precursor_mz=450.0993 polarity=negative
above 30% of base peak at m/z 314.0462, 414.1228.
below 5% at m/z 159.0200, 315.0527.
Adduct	[M+Cl]-
Formula	C21H22ClN3O4
Fragments	414.1228 C21H21ClN3O4-, 315.0527 C16H12ClN2O3-
Groups	amide; tertiary amine; benzene ring; morpholine; aryl chloride
Smiles	CC(Oc1ccccc1Cl)C(=O)Nc1ccc2onc(CN3CCOCC3)c2c1
Instrument	Orbitrap ID-X
Collision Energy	NCE 20%
